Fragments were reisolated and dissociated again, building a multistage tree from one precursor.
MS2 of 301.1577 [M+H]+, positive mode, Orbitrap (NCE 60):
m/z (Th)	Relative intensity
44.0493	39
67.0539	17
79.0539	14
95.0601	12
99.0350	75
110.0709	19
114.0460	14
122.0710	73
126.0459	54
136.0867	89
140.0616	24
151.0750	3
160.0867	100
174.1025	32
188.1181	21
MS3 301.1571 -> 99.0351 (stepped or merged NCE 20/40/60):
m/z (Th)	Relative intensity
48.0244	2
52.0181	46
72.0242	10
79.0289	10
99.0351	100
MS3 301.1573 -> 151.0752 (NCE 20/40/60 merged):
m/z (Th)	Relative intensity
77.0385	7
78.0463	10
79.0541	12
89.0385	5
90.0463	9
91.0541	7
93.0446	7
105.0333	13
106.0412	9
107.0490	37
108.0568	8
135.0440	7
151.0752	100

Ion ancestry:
C15H18FN6+ -(C11H14N4)-> C4H4FN2+
Formula	C15H17FN6
Smiles	c1(N2CC3CN(c4nccc(C)n4)CC3C2)ncncc1F
